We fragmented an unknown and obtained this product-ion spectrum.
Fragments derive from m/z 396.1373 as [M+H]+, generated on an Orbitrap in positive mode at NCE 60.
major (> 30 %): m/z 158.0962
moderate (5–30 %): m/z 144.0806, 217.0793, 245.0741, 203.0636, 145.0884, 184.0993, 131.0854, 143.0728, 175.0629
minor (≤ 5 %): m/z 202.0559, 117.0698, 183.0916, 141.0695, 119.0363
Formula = C21H21N3O3S
Smiles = Cc1cccc(-n2ccnc2SCC(=O)Nc2ccc3c(c2)OCCO3)c1C
